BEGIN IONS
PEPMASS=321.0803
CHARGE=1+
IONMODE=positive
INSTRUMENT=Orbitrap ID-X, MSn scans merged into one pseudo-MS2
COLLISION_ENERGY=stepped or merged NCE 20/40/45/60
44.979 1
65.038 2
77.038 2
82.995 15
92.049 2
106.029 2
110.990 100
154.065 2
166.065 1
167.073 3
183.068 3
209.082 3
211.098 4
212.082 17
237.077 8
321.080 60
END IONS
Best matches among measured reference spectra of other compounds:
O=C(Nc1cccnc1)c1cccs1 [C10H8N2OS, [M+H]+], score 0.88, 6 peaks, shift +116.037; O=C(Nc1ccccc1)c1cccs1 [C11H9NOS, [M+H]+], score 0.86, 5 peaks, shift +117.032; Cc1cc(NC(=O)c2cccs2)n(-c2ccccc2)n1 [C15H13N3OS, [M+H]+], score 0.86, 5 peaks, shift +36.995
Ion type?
[M+H]+
Computed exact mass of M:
320.0732
What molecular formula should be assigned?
C17H12N4OS
Groups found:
amide, benzene ring, thiophene
Putative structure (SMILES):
n1c2ccc(NC(=O)c3cccs3)cc2nn1-c1ccccc1
Substance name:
N-(2-phenyl-2H-benzotriazol-5-yl)thiophene-2-carboxamide
